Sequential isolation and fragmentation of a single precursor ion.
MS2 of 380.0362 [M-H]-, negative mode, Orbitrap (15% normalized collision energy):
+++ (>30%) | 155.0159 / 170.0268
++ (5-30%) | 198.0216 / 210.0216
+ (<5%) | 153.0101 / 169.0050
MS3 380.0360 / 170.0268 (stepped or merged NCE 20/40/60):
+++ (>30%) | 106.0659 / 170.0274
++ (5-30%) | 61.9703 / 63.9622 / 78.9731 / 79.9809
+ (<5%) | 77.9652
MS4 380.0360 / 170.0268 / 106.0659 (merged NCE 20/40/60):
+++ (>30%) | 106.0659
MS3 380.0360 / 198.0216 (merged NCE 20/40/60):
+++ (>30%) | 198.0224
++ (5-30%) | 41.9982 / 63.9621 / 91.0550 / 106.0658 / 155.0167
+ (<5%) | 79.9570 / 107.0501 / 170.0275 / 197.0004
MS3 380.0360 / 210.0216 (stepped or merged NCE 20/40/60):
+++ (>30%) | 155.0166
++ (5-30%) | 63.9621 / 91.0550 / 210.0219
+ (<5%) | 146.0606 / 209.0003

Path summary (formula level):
C17H15ClNO5S-, minus C10H7ClO3 gives C7H8NO2S-
C17H15ClNO5S-, minus C9H7ClO2 gives C8H8NO3S-
C17H15ClNO5S-, minus C8H7ClO2 gives C9H8NO3S-
Molecular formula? C17H16ClNO5S. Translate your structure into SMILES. Cc1ccc(S(=O)(=O)NCC(=O)OCC(=O)c2ccccc2Cl)cc1.
